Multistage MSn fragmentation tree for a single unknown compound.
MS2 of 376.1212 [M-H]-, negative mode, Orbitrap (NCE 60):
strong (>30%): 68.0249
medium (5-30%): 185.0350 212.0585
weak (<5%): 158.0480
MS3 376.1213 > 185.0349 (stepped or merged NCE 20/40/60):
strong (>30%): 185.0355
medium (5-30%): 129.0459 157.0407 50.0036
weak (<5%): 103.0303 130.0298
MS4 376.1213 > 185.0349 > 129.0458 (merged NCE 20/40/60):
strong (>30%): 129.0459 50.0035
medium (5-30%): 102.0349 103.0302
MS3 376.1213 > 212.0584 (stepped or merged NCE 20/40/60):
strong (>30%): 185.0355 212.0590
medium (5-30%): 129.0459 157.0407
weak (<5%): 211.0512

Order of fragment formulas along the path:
C20H15FN5O2- -(C10H10FN3)-> C10H5N2O2- -(C2O2)-> C8H5N2-
What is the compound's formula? C20H16FN5O2
Structure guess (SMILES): O=C(CCn1ccnn1)Nc1ccc(Oc2ccc(F)cc2)c2ccncc12
